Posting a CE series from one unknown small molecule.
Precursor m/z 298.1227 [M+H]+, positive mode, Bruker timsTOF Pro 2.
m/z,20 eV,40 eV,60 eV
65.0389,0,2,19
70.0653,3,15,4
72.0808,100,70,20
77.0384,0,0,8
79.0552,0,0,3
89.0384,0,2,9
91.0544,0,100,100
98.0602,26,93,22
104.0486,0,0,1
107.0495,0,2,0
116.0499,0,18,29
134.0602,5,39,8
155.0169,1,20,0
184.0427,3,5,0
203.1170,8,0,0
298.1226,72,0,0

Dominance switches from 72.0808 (C4H10N+) to 91.0544 (C7H7+) across the collision energy range.
Fragments: 155.0169 C7H7O2S+, 134.0602 C8H8NO+, 116.0499 C8H6N+, 98.0602 C5H8NO+, 91.0544 C7H7+, 72.0808 C4H10N+, 70.0653 C4H8N+
Formula: C13H19N3O3S
Smiles: O=C(NCc1cccc(S(=O)(=O)NC)c1)N1CCCC1
Name: N-{[3-(methylsulfamoyl)phenyl]methyl}pyrrolidine-1-carboxamide
